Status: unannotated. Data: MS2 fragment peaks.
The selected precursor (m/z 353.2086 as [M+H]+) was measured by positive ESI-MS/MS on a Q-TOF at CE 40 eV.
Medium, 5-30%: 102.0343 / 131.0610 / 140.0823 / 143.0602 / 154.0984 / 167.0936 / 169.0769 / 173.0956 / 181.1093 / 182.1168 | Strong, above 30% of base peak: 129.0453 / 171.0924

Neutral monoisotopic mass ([M+H]+): 353.2086 - 1.0073 = 352.2013 Da
Only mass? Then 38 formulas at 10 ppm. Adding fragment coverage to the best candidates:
C19H24N6O +0.5 ppm, 98%
C16H25FN6O2 -2.8 ppm, 91%
C17H29N4O2P -4.2 ppm, 89%
C19H29FN2OS +8.1 ppm, 56%
C16H28N6OS -9.1 ppm, 89%
Formula C19H24N6O matches the most product ion signal (+0.5 ppm, 11 rings plus double bonds).
Peak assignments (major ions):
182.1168 C8H14N4O+, loss of C11H11N2
171.0924 C11H11N2+, loss of C8H14N4O
169.0769 C11H9N2+, loss of C8H16N4O
167.0936 C7H11N4O+, loss of C12H14N2
154.0984 C7H12N3O+, loss of C12H13N3
140.0823 C6H10N3O+, loss of C13H15N3
131.0610 C8H7N2+, loss of C11H18N4O
129.0453 C8H5N2+, loss of C11H20N4O
102.0343 C7H4N+, loss of C12H21N5O
Structural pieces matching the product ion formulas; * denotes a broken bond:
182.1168 *N(C)Cc1cc(=O)[nH]c(N(C)C)n1
171.0924 *C1CCN(c2ccc(C#N)cc2)C1
169.0769 *C1CCN(c2ccc(C#N)cc2)C1
154.0984 *Cc1cc(=O)[nH]c(N(C)C)n1
Taken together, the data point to 4-[3-({[2-(dimethylamino)-6-oxo-1,6-dihydropyrimidin-4-yl]methyl}(methyl)amino)pyrrolidin-1-yl]benzonitrile (C19H24N6O; c1(C#N)ccc(N2CCC(N(C)Cc3cc(=O)[nH]c(N(C)C)n3)C2)cc1).
